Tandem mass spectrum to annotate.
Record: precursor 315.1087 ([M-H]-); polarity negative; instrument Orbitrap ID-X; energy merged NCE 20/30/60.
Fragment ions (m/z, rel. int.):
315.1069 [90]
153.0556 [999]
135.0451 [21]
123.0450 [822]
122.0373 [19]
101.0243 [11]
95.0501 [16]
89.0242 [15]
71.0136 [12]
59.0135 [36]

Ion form [M-H]-; neutral M computed as 315.1087 + 1.0073 = 316.1160.
Mass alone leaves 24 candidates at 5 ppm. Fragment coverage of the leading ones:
C14H20O8 +0.5 ppm, 100%
C15H24O3S2 -2.2 ppm, 100%
C15H16N4O4 -3.7 ppm, 100%
Tied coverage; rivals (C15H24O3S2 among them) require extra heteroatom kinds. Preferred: C14H20O8, +0.5 ppm, RDBE 5.
Consistent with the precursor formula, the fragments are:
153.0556 C8H9O3-, loss of an anhydrohexose (C6H10O5)
123.0450 C7H7O2-, loss of C7H12O6
59.0135 C2H3O2-, loss of C12H16O6; acetate or sugar cross-ring ion
What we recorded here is 2-Hydroxy-4-(2-hydroxyethyl)phenyl-beta-D-glucopyranoside, with formula C14H20O8 and SMILES C1(CO)OC(Oc2ccc(CCO)cc2O)C(O)C(O)C1O.
NP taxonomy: Shikimates and Phenylpropanoids > Phenylethanoids (C6-C2) > Phenylethanoids
Organisms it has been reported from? Olea europaea
